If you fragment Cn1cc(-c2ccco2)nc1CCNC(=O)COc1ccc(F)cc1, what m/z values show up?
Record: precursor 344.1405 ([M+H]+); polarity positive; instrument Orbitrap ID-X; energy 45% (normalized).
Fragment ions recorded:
m/z:94.0651, rel_int:4 / m/z:122.0600, rel_int:3 / m/z:146.0839, rel_int:2 / m/z:147.0917, rel_int:9 / m/z:162.0788, rel_int:4 / m/z:174.0790, rel_int:42 / m/z:175.0867, rel_int:100 / m/z:188.0582, rel_int:21 / m/z:190.0977, rel_int:3 / m/z:192.1133, rel_int:3
